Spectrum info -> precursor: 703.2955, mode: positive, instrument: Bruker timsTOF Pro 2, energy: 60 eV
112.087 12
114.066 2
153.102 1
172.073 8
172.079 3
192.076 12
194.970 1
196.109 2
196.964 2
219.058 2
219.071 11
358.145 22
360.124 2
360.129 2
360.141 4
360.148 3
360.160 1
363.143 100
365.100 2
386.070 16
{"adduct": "[2M+Na]+", "formula": "C18H20N4O3", "groups": "amide; benzene ring; indole; morpholine", "smiles": "Cc1nnc(C2CN(C(=O)c3cc4c(C)c(C)ccc4[nH]3)CCO2)o1"}
